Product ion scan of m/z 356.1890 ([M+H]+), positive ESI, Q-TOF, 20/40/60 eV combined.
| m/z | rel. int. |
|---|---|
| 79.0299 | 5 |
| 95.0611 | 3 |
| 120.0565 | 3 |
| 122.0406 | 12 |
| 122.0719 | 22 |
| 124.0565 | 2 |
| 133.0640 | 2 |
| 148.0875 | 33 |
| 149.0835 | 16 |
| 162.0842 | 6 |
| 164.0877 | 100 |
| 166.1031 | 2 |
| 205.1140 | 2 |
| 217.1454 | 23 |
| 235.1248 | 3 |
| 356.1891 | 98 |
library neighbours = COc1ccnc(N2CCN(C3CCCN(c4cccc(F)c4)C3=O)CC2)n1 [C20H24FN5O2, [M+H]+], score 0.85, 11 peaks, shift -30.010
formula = C19H22FN5O
smiles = C1CCN(c2ccccc2F)C(=O)C1N1CCN(c2cnccn2)CC1
